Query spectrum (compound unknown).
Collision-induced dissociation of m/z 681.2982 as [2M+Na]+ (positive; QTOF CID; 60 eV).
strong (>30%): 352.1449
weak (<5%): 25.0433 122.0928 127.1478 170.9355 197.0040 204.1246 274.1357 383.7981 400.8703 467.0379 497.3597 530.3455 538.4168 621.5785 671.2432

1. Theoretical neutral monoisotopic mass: 329.1540
2. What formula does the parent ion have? C36H40F2N6NaO4+
3. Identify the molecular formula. C18H20FN3O2
4. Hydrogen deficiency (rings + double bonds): 10
5. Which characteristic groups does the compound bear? amide; methoxy; benzene ring; pyridine; piperazine; aryl fluoride
6. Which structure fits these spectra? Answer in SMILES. COc1cc(C(=O)N2CCN(c3ncccc3F)CC2)ccc1C
